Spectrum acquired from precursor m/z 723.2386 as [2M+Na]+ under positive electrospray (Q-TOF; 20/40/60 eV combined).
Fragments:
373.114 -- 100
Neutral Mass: 350.1242
Formula: C18H17F3N2O2
